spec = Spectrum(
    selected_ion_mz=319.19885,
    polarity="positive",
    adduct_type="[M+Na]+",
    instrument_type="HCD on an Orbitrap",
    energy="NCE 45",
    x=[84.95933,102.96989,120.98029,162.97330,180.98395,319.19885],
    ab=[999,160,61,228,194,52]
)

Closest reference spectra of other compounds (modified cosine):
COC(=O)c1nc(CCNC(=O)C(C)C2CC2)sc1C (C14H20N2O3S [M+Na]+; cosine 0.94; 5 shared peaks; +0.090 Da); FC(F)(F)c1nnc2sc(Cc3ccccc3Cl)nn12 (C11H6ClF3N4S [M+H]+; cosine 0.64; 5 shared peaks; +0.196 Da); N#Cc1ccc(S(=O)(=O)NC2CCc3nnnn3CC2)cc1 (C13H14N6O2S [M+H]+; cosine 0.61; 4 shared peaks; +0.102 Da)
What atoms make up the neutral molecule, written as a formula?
C16H28N2O3
Which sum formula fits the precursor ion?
C16H28N2NaO3+
